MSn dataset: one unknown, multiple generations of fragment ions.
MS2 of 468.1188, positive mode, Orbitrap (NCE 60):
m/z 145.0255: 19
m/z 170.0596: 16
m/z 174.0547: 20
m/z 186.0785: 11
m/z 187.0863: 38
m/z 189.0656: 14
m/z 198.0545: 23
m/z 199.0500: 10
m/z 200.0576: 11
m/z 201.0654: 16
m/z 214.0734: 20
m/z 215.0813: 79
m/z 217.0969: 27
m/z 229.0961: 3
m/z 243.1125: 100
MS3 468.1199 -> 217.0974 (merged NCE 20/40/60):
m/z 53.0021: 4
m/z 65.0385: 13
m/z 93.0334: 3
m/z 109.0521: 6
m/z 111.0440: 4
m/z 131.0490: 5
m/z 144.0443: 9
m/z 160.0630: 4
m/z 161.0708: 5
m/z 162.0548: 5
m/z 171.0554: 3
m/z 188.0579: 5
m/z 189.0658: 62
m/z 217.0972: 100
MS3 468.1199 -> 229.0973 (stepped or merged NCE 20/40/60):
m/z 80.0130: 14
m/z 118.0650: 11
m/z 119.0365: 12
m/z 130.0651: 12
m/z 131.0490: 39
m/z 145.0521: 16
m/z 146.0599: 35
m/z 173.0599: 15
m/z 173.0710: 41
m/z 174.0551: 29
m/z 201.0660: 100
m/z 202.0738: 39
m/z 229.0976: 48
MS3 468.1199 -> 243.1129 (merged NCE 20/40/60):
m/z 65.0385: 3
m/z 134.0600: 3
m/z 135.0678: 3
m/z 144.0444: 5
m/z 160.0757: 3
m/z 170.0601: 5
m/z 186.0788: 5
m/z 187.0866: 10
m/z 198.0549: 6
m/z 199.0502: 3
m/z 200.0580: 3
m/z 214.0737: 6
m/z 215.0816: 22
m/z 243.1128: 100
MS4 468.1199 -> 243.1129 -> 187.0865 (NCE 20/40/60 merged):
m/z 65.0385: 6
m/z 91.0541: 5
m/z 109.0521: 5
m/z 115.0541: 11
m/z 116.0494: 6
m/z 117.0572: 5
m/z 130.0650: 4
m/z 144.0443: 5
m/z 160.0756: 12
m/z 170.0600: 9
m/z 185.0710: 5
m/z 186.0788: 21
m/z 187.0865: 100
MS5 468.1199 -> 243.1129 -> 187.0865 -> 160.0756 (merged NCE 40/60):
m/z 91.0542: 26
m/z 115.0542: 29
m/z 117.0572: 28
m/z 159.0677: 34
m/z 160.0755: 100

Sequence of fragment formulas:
C21H21F3N3O4S+ -(C9H8F3NO2S)-> C12H13N2O2+
C21H21F3N3O4S+ -(C8H8F3NO2S)-> C13H13N2O2+
C21H21F3N3O4S+ -(C7H6F3NO2S)-> C14H15N2O2+ -(C3H4O)-> C11H11N2O+ -(CHN)-> C10H10NO+
Q: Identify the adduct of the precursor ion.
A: [M+H]+
Q: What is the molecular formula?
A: C21H20F3N3O4S
Q: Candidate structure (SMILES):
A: CCOc1ccc(-c2ccc(=O)n(CCNS(=O)(=O)c3ccccc3C(F)(F)F)n2)cc1
